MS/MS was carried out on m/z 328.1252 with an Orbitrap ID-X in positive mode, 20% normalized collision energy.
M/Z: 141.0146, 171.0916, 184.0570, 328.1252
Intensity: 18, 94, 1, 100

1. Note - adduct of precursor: [M+H]+
2. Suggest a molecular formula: C18H15F2N3O
3. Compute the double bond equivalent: 12
4. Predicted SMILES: O=C(NCCc1cnn(-c2ccccc2)c1)c1cccc(F)c1F
